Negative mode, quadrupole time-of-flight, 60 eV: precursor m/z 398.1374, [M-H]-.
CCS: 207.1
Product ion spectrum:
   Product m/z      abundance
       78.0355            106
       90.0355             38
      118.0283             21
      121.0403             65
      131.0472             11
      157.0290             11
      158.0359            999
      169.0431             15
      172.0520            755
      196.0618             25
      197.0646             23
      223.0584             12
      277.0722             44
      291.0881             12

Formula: C21H17N7O2
Smiles: Cc1nnnn1-c1cccc(NC(=O)c2cccc(NC(=O)c3cccnc3)c2)c1
